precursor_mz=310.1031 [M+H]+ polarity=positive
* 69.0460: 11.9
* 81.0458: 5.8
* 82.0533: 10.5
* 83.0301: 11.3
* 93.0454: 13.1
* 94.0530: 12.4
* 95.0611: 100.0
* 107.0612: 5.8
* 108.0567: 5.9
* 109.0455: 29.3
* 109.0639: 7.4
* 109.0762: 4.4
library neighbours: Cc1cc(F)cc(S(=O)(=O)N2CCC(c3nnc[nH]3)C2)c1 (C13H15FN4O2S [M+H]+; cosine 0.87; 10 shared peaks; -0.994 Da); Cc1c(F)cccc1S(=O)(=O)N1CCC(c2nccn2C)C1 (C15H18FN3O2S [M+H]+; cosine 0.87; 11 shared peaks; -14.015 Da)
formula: C14H16FN3O2S
fragments: 109.0762 C6H9N2+, 109.0455 C7H6F+, 94.0530 C5H6N2+, 82.0533 C4H6N2+, 69.0460 C3H5N2+
rdbe: 8
smiles: Cc1cc(S(=O)(=O)N2CCC(c3ncc[nH]3)C2)ccc1F
name: 2-[1-(4-fluoro-3-methylbenzenesulfonyl)pyrrolidin-3-yl]-1H-imidazole
instrument: Bruker timsTOF Pro 2
collision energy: 60 eV
